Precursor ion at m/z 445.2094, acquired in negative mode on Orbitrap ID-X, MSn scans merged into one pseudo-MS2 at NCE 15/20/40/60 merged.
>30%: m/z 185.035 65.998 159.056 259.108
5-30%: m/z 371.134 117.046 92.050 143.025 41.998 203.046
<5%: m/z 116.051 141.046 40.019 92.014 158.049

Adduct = [M-H]-
Formula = C22H30N4O6
Fragments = 185.035 C10H5N2O2-, 159.056 C9H7N2O-, 65.998 C3NO-
Class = Benzene and substituted derivatives / Phenylcarbamic acid esters
Smiles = CC(C)(C)OC(=O)Nc1ccc(-c2cc(C(=O)NCCCCCCC(=O)NO)no2)cc1
